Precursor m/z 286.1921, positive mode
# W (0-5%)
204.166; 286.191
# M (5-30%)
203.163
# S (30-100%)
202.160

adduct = [M+H]+
neutral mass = 285.1841
formula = C17H23N3O
smiles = Cc1nnc(CN(C)C2CCCC2Cc2ccccc2)o1
instrument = Bruker timsTOF Pro 2
collision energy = 20 eV
ccs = 163.2
